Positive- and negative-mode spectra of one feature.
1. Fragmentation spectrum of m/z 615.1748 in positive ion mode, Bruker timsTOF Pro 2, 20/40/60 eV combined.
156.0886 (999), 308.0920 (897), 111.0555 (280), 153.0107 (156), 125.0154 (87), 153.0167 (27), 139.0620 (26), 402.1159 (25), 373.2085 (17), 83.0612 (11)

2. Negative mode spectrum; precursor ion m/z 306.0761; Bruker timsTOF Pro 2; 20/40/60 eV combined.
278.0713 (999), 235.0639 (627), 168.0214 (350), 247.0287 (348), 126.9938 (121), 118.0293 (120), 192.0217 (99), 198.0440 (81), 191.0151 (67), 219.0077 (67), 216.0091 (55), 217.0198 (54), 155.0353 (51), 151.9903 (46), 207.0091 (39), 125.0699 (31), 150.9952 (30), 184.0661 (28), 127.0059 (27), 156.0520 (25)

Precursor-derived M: 307.0838 from 615.1748 as [2M+H]+; 307.0834 from 306.0761 as [M-H]-.
FORMULA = C13H14ClN5O2
FRAGMENTS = from the [2M+H]+ precursor, 156.0886 C5H10N5O+; 153.0107 C8H6ClO+; 125.0154 C7H6Cl+
SMILES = c1(Cl)cccc2c1OCC2NC(=O)c1cn(CCN)nn1
